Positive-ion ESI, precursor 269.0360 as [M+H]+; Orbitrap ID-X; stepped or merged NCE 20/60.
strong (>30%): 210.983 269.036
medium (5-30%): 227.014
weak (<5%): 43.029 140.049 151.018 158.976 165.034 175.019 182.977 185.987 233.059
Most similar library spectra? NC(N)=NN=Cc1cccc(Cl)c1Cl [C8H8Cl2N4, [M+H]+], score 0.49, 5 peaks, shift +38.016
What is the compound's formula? C11H10Cl2N4
Chemical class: Halobenzenes
Q: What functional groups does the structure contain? benzene ring; pyrimidine; aryl chloride
Identified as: Metoprine
Proposed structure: Cc1nc(N)nc(N)c1-c1ccc(Cl)c(Cl)c1
